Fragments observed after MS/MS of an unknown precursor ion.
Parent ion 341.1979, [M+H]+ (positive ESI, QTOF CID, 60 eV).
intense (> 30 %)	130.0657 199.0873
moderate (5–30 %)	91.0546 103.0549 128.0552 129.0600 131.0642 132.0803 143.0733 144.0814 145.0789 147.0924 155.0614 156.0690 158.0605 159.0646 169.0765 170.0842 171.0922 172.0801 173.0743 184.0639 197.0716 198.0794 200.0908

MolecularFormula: C19H24N4O2. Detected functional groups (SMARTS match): amide; tertiary amine; benzene ring; morpholine; pyrrolidine; pyrazole. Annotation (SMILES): Cc1ccccc1-n1ncc(C(=O)N2CC3OCCN(C)C3C2)c1C.
